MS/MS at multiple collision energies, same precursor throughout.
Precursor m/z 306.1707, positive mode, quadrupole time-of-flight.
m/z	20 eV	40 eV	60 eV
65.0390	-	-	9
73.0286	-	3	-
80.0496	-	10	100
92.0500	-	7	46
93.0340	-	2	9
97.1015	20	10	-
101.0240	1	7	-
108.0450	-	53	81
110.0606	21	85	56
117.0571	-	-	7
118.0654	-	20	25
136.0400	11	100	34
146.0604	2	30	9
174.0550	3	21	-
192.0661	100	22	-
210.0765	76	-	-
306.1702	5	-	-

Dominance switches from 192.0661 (C10H10NO3+) to 80.0496 (C5H6N+) across the collision energy range.
{"adduct": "[M+H]+", "formula": "C17H23NO4", "smiles": "CC(C(=O)O)C(=O)Nc1ccccc1OCC1CCCCC1"}
